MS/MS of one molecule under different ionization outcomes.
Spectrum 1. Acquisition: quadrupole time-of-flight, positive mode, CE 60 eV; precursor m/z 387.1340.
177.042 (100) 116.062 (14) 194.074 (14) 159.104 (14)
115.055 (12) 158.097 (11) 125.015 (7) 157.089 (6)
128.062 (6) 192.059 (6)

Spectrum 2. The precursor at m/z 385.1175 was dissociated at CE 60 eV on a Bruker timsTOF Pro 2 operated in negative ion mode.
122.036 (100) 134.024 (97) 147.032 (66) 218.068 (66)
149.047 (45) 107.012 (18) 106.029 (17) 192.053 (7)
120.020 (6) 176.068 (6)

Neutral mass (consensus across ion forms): 386.1267 from 387.1340 as [M+H]+, 386.1248 from 385.1175 as [M-H]-
Neutral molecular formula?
C18H19ClN6O2
Q: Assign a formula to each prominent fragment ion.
from the [M+H]+ precursor, 194.074 C11H13ClN+, 177.042 C7H5N4O2+, 159.104 C11H13N+, 116.062 C9H8+, 115.055 C9H7+
Resolved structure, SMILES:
CN1CCC(NC(=O)c2nn(C)c3c(=O)[nH]cnc23)C1c1ccc(Cl)cc1
